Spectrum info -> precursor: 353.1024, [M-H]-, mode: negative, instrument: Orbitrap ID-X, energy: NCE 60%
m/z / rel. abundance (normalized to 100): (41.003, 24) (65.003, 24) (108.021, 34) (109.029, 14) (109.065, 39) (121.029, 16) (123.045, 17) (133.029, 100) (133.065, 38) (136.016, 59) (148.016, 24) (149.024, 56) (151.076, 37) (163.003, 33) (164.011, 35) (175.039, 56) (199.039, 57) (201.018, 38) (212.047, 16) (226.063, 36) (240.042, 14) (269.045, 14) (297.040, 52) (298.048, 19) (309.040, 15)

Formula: C20H18O6
Class: Isoflavonoids
Smiles: CC(C)=CCc1c(O)cc(O)c2c(=O)c(-c3ccc(O)cc3O)coc12
Name: 2,3-Dehydrokievitone
Main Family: Fabaceae
